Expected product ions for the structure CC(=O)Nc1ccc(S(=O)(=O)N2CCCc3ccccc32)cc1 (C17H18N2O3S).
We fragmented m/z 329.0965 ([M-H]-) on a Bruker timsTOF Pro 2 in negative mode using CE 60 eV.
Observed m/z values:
m/z: 90.036, 91.044, 92.051, 107.038, 118.030, 133.054, 134.025, 149.047
Int.: 2, 25, 7, 3, 98, 100, 27, 4
